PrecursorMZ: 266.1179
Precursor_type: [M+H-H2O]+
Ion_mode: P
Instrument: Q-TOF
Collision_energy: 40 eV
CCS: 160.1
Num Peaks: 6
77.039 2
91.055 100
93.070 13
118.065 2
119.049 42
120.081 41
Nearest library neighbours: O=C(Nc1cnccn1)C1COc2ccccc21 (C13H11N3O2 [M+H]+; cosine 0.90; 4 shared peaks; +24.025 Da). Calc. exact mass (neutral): 283.1208. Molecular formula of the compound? C17H17NO3. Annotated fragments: 120.081 C8H10N+; 119.049 C8H7O+; 91.055 C7H7+. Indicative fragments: 91.055 = benzyl/tropylium; 77.039 = phenyl. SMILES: O=C(NCc1ccccc1CO)C1COc2ccccc21.
